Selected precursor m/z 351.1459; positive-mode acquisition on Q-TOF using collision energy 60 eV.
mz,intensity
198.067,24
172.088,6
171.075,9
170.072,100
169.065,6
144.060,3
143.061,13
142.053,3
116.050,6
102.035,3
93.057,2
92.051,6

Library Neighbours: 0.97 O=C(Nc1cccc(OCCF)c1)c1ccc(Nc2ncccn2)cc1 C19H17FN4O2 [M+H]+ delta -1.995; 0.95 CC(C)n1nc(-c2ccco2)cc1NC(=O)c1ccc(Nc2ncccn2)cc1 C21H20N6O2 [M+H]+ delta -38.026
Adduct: [M+H]+
Formula: C19H18N4O3
Fragments: 198.067 C11H8N3O+, 170.072 C10H8N3+, 116.050 C8H6N+
Groups: amide, alcohol, aniline nitrogen, benzene ring, pyrimidine
Smiles: O=C(Nc1cccc(OCCO)c1)c1ccc(Nc2ncccn2)cc1
